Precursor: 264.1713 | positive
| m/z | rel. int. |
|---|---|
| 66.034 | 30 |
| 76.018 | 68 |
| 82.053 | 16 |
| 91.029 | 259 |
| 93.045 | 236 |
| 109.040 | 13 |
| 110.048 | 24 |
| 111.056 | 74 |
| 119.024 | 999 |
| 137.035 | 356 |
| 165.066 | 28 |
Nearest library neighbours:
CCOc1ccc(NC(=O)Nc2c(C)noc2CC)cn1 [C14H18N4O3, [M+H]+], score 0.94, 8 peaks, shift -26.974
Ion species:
[M+H]+
What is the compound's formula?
C14H21N3O2
Fragment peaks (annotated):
137.035 C6H5N2O2+; 119.024 C6H3N2O+; 111.056 C5H7N2O+; 93.045 C5H5N2+; 91.029 C5H3N2+
functional_groups:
urea; pyridine
Structure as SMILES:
CCn1cc(NC(=O)NC2CCCCC2)ccc1=O
MS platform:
Bruker timsTOF Pro 2
CE:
60 eV
Collision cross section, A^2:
171.0
